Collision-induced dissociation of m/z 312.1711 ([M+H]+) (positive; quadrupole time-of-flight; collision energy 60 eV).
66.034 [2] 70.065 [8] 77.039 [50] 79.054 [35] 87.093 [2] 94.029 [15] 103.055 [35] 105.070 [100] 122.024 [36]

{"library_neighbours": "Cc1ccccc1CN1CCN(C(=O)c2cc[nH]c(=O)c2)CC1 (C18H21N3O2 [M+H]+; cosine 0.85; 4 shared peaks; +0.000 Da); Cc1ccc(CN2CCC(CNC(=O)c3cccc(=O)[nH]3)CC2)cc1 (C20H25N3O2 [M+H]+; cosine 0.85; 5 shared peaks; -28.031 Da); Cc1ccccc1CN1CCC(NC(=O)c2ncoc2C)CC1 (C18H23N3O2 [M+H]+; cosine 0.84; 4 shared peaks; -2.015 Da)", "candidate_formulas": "C11H21N9S (-0.8 ppm), C18H21N3O2 (+1.4 ppm), C10H26ClN7S (-6.6 ppm); 25 CHNOPSFCl formulas within 10 ppm", "formula": "C18H21N3O2", "fragments": "122.024 C6H4NO2+; 105.070 C8H9+; 77.039 C6H5+", "smiles": "CC(c1ccccc1)N1CCC(NC(=O)c2ccc(O)nc2)C1"}
